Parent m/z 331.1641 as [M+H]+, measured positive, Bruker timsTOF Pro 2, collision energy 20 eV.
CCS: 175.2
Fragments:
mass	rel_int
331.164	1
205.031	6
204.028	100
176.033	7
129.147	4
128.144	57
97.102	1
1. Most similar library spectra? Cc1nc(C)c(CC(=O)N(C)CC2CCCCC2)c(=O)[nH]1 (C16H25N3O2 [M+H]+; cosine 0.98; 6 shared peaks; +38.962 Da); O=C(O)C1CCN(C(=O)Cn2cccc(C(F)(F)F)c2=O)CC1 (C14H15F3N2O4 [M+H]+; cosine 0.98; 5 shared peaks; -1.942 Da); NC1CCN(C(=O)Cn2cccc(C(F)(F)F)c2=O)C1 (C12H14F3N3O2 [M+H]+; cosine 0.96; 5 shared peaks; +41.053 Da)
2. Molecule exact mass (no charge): 330.1555
3. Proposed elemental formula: C16H21F3N2O2
4. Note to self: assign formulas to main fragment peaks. 204.028 C8H5F3NO2+, 176.033 C7H5F3NO+, 128.144 C8H18N+
5. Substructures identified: amide, pyridine, trifluoromethyl
6. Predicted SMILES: CC1CCC(N(C)C(=O)Cn2cc(C(F)(F)F)ccc2=O)CC1
